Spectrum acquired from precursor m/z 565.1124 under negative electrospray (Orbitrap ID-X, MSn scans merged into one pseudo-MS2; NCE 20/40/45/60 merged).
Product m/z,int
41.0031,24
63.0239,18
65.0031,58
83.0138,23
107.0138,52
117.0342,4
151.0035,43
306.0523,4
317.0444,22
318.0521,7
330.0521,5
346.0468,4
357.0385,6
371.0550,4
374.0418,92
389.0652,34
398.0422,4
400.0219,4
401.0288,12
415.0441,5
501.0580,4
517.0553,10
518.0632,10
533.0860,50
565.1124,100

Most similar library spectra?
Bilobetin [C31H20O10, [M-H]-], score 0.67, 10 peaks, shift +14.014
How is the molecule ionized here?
[M-H]-
Computed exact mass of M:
566.1213
Formula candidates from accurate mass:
C17H29ClF2N6O7S2 (+0.2 ppm), C37H18N4OS (-0.8 ppm), C21H21ClF6N8S (-1.0 ppm), C32H22O10 (-2.9 ppm), C14H28F5N6O6PS2 (+4.8 ppm); 419 CHNOPSFCl formulas within 5 ppm
Q: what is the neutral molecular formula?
C32H22O10
Which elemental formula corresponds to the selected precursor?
C32H21O10-
Formula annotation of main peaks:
533.0860 C31H17O9-; 518.0632 C30H14O9-; 517.0553 C30H13O9-; 151.0035 C7H3O4-; 63.0239 C5H3-
Do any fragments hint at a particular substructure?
151.0035 = flavonoid A-ring RDA ion (1,3A-)
Equivalents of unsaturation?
22
Chemical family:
Flavonoids / Biflavonoids and polyflavonoids
State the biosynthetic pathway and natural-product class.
Shikimates and Phenylpropanoids / Flavonoids / Flavones
Give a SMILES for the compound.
COc1ccc(-c2cc(=O)c3c(O)cc(O)c(-c4cc(-c5cc(=O)c6c(O)cc(O)cc6o5)ccc4OC)c3o2)cc1
Compound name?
Isoginkgetin
Most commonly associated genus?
Ginkgo
